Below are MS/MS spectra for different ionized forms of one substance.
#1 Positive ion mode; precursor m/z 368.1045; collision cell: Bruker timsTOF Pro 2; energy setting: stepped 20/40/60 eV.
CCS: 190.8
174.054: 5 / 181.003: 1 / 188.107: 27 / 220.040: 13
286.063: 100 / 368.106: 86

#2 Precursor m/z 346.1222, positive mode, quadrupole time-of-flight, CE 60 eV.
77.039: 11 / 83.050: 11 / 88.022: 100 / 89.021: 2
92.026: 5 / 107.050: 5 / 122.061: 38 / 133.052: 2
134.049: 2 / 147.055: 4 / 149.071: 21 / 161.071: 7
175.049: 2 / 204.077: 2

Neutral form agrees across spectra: 345.1153 from 368.1045 as [M+Na]+, 345.1149 from 346.1222 as [M+H]+.
Give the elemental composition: C17H19N3O3S
For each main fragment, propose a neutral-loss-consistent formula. from the [M+H]+ precursor, 149.071 C8H9N2O+, 122.061 C7H8NO+, 88.022 C3H6NS+, 83.050 C5H7O+, 77.039 C6H5+
SMILES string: COc1ccc(-c2noc(C3CSCN3C(=O)C3CCC3)n2)cc1
